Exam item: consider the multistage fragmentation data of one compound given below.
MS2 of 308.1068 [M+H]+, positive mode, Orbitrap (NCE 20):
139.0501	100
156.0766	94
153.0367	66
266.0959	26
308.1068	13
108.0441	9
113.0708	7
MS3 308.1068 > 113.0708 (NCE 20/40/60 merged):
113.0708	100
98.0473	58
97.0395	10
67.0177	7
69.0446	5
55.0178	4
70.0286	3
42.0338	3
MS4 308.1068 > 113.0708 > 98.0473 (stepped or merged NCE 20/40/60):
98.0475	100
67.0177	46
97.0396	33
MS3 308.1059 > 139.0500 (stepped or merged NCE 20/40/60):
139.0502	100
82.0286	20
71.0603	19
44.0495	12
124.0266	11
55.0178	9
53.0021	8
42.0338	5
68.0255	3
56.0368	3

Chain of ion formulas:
C14H18N3O3S+ -(C9H9NO2S)-> C5H9N2O+ -(CH3)-> C4H6N2O+
C14H18N3O3S+ -(C8H11NOS)-> C6H7N2O2+
- Neutral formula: C14H17N3O3S
- Any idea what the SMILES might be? COc1nn(C)cc1C(=O)NCCc1ccc(C(C)=O)s1
- Compound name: N-(2-(5-acetylthiophen-2-yl)ethyl)-3-methoxy-1-methyl-1H-pyrazole-4-carboxamide
